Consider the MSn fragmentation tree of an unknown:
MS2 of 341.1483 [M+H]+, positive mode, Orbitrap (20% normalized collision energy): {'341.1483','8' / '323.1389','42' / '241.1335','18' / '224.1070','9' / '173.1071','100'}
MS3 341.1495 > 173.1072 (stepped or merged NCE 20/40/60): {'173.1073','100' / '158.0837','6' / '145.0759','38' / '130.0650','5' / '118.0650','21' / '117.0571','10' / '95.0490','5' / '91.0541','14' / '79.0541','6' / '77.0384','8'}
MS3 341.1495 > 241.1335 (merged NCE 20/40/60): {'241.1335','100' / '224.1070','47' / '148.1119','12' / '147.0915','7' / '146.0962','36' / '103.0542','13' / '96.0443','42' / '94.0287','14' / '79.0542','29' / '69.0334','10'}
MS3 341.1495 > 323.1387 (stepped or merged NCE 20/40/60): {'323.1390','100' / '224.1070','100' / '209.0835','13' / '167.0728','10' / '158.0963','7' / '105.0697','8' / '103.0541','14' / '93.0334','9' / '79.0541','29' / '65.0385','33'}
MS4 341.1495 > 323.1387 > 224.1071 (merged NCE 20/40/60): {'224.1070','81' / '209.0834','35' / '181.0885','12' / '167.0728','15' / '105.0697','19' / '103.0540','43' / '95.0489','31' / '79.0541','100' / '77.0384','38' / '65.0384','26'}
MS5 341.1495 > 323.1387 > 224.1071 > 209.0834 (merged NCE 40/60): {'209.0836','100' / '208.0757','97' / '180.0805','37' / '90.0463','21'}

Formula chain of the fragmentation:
C19H21N2O4+ -(C8H8O4)-> C11H13N2+
C19H21N2O4+ -(C4H4O3)-> C15H17N2O+
C19H21N2O4+ -(H2O)-> C19H19N2O3+ -(C4H5NO2)-> C15H14NO+ -(CH3)-> C14H11NO+
- Formula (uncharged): C19H20N2O4
- SMILES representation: CCc1ccc(C2CC(c3ccco3)=NN2C(=O)CCC(=O)O)cc1
